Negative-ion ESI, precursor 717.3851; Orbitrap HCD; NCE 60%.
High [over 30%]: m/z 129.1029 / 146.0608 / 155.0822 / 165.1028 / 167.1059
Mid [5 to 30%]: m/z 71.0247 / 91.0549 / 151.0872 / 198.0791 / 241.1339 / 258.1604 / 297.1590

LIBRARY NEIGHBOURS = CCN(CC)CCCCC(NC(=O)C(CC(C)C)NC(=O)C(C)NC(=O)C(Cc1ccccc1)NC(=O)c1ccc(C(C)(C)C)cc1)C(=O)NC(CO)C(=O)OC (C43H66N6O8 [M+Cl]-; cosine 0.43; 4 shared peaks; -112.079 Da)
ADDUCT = [M+HCOO]-
NEUTRAL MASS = 672.3887
FORMULA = C39H52N4O6
FRAGMENTS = 167.1059 C8H13N3O-, 165.1028 C9H13N2O-, 155.0822 C7H11N2O2-, 146.0608 C9H8NO-, 129.1029 C6H13N2O-
GROUPS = amide, alcohol, carbamate, benzene ring
SMILES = CC(C)CC(NC(=O)C(Cc1ccccc1)CC(O)C(Cc1ccccc1)NC(=O)OC(C)(C)C)C(=O)NC(Cc1ccccc1)C(N)=O
